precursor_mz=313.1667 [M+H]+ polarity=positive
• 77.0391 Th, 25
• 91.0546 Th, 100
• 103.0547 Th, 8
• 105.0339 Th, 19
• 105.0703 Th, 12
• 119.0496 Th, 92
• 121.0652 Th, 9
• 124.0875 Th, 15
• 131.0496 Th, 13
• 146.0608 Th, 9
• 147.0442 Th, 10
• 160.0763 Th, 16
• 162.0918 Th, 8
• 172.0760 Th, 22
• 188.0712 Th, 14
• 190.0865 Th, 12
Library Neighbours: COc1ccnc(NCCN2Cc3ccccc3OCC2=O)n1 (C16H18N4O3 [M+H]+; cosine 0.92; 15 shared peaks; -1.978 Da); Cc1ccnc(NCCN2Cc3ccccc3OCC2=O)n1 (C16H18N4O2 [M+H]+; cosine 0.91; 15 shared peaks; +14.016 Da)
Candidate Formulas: C17H20N4O2 (+2.6 ppm), C11H22F2N4O4 (-4.8 ppm), C12H26FN2O4P (-6.4 ppm), C14H30ClO3P (-8.6 ppm); 31 CHNOPSFCl formulas within 10 ppm
Formula: C17H20N4O2
Fragments: 172.0760 C11H10NO+, 119.0496 C8H7O+, 105.0339 C7H5O+, 91.0546 C7H7+, 77.0391 C6H5+
Diagnostic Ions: 91.0546 = benzyl/tropylium; 77.0391 = phenyl
Smiles: Cc1cc(NCCN2Cc3ccccc3OCC2=O)nc(C)n1
Instrument: Bruker timsTOF Pro 2
Collision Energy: 60 eV
Ccs: 173.8
